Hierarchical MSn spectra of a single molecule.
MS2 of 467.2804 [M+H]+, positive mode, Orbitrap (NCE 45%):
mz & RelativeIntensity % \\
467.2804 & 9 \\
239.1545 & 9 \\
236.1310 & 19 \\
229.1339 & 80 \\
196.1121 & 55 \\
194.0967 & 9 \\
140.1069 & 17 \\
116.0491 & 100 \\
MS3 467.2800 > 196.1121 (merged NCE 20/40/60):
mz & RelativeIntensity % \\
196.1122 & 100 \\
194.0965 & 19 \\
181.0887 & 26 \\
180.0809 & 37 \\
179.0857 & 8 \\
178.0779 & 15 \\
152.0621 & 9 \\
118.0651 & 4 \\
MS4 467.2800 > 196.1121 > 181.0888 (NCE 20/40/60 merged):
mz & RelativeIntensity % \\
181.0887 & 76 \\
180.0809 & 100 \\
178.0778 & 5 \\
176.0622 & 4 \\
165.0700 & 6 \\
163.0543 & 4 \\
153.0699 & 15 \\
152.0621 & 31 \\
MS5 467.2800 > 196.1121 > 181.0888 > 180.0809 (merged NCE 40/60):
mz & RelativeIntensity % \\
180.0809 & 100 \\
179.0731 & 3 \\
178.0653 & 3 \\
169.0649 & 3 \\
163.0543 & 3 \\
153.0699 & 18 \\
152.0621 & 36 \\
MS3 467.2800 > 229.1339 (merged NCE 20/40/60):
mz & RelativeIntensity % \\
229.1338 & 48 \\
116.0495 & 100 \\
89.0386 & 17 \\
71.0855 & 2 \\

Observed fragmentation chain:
C30H35N4O+ -(C16H21N3O)-> C14H14N+ -(CH3)-> C13H11N+ -(H)-> C13H10N+
C30H35N4O+ -(C16H18N2)-> C14H17N2O+
Neutral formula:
C30H34N4O
Write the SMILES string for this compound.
N#Cc1ccc(CNC(=O)CCCCCN2CCN(c3ccccc3-c3ccccc3)CC2)cc1
Best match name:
4-(1,1'-Biphenyl)-2-yl-N-((4-cyanophenyl)methyl)-1-piperazinehexanamide
